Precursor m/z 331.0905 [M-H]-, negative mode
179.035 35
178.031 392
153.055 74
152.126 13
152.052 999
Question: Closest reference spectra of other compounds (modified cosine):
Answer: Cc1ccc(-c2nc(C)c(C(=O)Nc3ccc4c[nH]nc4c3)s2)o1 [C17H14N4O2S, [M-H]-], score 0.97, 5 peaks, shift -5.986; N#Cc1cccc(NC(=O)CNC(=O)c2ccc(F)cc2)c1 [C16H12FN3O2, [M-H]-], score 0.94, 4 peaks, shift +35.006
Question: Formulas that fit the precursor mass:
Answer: C17H14F2N2O3 (+1.6 ppm), C14H18ClF5O (+3.4 ppm), C13H23Cl2FO4 (+6.1 ppm), C12H12F4N6O (-9.3 ppm); 78 CHNOPSFCl formulas within 10 ppm
Question: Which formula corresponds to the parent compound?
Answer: C17H14F2N2O3
Question: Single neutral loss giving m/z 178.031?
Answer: C8H8FNO
Question: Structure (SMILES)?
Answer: O=C(NCC(=O)N1CCOc2cc(F)ccc21)c1cccc(F)c1
Question: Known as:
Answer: 3-fluoro-N-[2-(7-fluoro-3,4-dihydro-2H-1,4-benzoxazin-4-yl)-2-oxoethyl]benzamide
Question: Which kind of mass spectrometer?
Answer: Bruker timsTOF Pro 2
Question: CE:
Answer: 20 eV
Question: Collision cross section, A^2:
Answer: 173.0
